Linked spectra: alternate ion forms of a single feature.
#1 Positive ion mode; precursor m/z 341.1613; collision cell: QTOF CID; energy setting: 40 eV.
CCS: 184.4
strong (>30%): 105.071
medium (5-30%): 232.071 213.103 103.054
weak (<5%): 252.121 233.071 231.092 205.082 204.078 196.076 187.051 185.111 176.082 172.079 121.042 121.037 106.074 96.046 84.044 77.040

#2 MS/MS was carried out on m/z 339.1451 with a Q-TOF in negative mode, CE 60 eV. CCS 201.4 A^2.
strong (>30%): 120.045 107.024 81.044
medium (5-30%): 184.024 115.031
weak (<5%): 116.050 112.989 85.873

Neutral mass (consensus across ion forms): 340.1540 from 341.1613 as [M+H]+; 340.1524 from 339.1451 as [M-H]-
Give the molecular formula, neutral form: C18H20N4O3. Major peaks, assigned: from the [M-H]- precursor, 120.045 C7H6NO-, 116.050 C8H6N-, 115.031 C7H3N2-, 107.024 C5H3N2O-. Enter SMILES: Cc1ccc(CN2C(=O)CCC2C(=O)Nc2c[nH]c(C(N)=O)c2)cc1.
